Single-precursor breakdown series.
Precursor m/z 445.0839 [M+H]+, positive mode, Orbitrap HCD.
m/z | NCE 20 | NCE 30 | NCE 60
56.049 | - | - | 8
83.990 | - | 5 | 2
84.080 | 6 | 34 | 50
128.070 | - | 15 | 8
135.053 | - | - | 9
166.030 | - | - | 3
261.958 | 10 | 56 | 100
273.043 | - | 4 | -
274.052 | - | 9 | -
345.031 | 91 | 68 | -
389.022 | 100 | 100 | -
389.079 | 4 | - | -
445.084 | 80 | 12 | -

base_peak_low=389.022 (C11H14IN6O2+); base_peak_high=261.958 (C5H5IN5+)
Identify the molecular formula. C15H21IN6O2. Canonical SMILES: c12ncnc(N)c1c(I)nn2C1CCCN(C(=O)OC(C)(C)C)C1.
